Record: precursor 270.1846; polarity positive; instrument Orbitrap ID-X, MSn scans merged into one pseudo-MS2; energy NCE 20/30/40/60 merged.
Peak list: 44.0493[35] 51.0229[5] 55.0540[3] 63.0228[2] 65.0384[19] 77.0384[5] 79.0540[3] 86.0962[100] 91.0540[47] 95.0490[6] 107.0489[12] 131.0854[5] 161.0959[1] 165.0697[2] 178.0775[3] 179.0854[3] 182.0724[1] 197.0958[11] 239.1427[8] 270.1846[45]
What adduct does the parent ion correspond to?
[M+H]+
Write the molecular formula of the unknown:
C18H23NO
Do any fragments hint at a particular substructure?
91.0540 = benzyl/tropylium; 77.0384 = phenyl
Can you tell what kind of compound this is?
Diphenylmethanes
What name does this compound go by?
Bifemelane
Putative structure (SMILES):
CNCCCCOc1ccccc1Cc1ccccc1
